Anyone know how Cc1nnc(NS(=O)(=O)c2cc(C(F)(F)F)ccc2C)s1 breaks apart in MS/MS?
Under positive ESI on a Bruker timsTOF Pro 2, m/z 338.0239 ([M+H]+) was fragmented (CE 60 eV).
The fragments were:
• m/z 83.029 intensidad 5
• m/z 99.023 intensidad 6
• m/z 109.045 intensidad 100
• m/z 115.020 intensidad 8
• m/z 119.030 intensidad 19
• m/z 139.036 intensidad 10
• m/z 147.035 intensidad 3
• m/z 159.042 intensidad 41 "C8H6F3+"
Collision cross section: 168.3
